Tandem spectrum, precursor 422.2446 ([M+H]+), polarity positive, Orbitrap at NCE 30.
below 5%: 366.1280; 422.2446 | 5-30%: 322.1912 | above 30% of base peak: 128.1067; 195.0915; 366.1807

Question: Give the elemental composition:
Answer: C25H31N3O3
Question: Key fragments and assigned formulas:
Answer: 366.1807 C21H24N3O3+, 322.1912 C20H24N3O+, 195.0915 C13H11N2+, 128.1067 C7H14NO+
Question: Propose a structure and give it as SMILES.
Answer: CC(C)(C)OC(=O)N1CCC(C(CO)n2c(-c3ccccc3)nc3ccccc32)CC1
